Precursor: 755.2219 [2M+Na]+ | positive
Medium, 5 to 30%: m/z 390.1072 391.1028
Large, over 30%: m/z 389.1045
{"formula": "C19H18N4O2S", "fragments": "389.1045 C19H18N4NaO2S+", "instrument": "Bruker timsTOF Pro 2", "collision_energy": "stepped 20/40/60 eV", "ccs": "272.5"}
